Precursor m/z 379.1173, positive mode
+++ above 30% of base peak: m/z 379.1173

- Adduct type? [M+H]+
- Formula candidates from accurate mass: C18H22F4S2 (+0.3 ppm), C22H18O6 (-0.8 ppm), C15H23FN2O4S2 (+4.5 ppm); 70 CHNOPSFCl formulas within 5 ppm
- What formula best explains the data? C22H18O6
- Formula, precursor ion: C22H19O6+
- Which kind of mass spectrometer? Orbitrap ID-X
- Collision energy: 20% (normalized)
